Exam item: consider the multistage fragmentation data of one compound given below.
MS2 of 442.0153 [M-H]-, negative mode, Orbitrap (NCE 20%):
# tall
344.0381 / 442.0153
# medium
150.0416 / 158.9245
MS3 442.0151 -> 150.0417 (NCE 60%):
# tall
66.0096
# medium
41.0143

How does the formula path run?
C10H14N5O11P2- -(C5H10O10P2)-> C5H4N5O-
So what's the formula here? C10H15N5O11P2. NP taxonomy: Carbohydrates / Nucleosides / Purine nucleos(t)ides. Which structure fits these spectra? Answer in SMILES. Nc1nc(=O)c2ncn(C3OC(COP(=O)(O)OP(=O)(O)O)C(O)C3O)c2[nH]1. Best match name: Guanosine Diphosphate. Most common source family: Hominidae.
